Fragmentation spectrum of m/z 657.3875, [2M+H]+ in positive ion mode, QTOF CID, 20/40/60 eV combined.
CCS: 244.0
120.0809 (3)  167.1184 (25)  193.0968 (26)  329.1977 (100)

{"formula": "C18H24N4O2", "precursor_ion": "C36H49N8O4+", "fragments": "329.1977 C18H25N4O2+, 193.0968 C10H13N2O2+, 167.1184 C9H15N2O+", "smiles": "Cc1cc(C)c(CNC(=O)C2CCCOC2c2nccn2C)cn1"}
